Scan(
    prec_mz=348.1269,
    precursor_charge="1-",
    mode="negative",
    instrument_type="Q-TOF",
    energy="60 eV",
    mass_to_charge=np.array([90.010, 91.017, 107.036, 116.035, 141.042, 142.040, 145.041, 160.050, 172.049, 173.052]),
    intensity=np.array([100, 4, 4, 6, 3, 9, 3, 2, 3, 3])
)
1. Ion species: [M-H]-
2. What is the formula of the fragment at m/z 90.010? C4N3-
3. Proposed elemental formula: C19H16FN5O
4. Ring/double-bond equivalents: 14
5. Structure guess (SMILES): N#Cc1cnn(-c2ccc(C(=O)NCCc3ccc(F)cc3)cc2)c1N
